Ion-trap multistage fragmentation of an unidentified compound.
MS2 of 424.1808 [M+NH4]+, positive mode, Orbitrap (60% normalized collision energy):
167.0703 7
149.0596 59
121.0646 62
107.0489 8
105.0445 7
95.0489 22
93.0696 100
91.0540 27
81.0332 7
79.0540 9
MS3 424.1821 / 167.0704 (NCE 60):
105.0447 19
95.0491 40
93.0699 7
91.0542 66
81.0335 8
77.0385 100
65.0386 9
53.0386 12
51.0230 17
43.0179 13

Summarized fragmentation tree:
C17H30NO11+, minus C8H19NO8 gives C9H11O3+
State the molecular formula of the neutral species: C17H26O11
Structure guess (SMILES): CC(=O)OC1(C)CC(O)C2(O)C=COC(OC3OC(CO)C(O)C(O)C3O)C12
Putative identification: 8-O-Acetylharpagide
